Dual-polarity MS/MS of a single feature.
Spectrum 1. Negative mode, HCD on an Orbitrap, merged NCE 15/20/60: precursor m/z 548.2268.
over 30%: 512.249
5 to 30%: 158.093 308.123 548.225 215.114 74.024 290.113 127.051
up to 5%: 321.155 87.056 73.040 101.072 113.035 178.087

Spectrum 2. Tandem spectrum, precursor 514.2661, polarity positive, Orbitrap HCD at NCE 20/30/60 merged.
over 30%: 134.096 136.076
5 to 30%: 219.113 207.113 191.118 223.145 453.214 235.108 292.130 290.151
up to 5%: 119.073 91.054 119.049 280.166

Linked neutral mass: 513.2574 from 548.2268 as [M+Cl]-; 513.2588 from 514.2661 as [M+H]+
Question: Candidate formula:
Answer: C26H35N5O6
Question: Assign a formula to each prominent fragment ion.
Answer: from the [M+Cl]- precursor, 512.249 C26H34N5O6-, 321.155 C15H21N4O4-, 215.114 C8H15N4O3-, 158.093 C6H12N3O2-, 127.051 C5H7N2O2-
Question: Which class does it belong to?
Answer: Organic acids and derivatives > Carboxylic acids and derivatives > Amino acids, peptides, and analogues
Question: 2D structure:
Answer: CC(NC(=O)C(N)Cc1ccc(O)cc1)C(=O)NCC(=O)N(C)C(Cc1ccccc1)C(=O)NCCO
Question: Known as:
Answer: DAMGO
